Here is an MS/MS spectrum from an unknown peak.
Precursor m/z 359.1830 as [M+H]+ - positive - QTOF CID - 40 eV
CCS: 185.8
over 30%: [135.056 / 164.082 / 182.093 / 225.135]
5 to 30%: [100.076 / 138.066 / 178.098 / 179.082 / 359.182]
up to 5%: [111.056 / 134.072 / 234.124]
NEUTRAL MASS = 358.1753
PRECURSOR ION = C17H23N6O3+
FRAGMENTS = 225.135 C10H17N4O2+; 182.093 C8H12N3O2+; 164.082 C8H10N3O+; 138.066 C6H8N3O+; 135.056 C7H7N2O+
DIAGNOSTIC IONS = 100.076 = methylene-morpholinium
FORMULA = C17H22N6O3
RDBE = 10
GROUPS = amide, morpholine, pyrazole
SMILES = Cn1ccnc(NCC2CN(C(=O)c3n[nH]c4c3CCC4)CCO2)c1=O
